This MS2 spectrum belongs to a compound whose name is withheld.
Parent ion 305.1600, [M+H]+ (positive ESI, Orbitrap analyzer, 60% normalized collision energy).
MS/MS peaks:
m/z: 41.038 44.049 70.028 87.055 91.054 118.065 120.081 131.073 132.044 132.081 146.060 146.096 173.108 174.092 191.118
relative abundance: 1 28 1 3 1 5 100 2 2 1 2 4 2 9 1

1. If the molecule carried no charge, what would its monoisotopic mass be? 304.1535
2. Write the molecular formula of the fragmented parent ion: C15H21N4O3+
3. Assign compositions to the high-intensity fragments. 174.092 C11H12NO+, 120.081 C8H10N+, 44.049 C2H6N+
4. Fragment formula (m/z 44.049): C2H6N+
5. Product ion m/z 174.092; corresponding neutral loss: C4H9N3O2
6. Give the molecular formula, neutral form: C15H20N4O3
7. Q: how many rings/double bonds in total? 8
8. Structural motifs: amide; lactam; urea; benzene ring
9. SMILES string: Cc1ccc(N2CCC(NC(=O)C(C)NC(N)=O)C2=O)cc1
